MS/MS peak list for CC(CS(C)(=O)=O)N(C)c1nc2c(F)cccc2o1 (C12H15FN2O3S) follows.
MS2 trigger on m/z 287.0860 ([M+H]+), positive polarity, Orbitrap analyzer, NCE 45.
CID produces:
41.038 = 4, 57.033 = 7, 62.990 = 4,
65.005 = 11, 81.000 = 6, 121.032 = 24,
138.035 = 3, 152.038 = 5, 165.046 = 3,
166.054 = 27, 167.061 = 100, 193.077 = 8,
207.093 = 8
